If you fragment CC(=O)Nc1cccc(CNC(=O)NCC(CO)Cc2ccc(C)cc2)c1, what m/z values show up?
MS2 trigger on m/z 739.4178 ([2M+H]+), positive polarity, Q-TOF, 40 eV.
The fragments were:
>30%: 148.0776 [C9H10NO+] 165.1036 [C9H13N2O+] 180.1390 [C11H18NO+]. 5-30%: 106.0643 [C7H8N+] 352.2019 [C21H26N3O2+].
